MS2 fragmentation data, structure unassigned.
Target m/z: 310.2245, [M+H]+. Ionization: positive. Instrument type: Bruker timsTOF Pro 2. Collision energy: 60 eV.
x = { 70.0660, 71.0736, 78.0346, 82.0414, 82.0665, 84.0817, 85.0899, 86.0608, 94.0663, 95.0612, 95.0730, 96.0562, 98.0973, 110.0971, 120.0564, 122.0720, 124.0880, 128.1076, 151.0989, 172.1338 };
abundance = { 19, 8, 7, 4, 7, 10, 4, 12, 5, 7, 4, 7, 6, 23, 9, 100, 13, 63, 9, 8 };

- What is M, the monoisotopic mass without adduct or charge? 309.2165
- Give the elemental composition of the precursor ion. C15H28N5O2+
- Formula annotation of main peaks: 128.1076 C7H14NO+, 124.0880 C6H10N3+, 122.0720 C6H8N3+, 110.0971 C7H12N+, 70.0660 C4H8N+
- Formula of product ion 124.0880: C6H10N3+
- To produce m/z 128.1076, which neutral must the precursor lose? C8H14N4O
- MolecularFormula: C15H27N5O2
- Hydrogen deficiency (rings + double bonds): 5
- Substructures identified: alcohol; secondary amine; tertiary amine; morpholine
- Connectivity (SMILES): CC1CN(CC(O)CNC2CCc3ncnn3C2)CC(C)O1
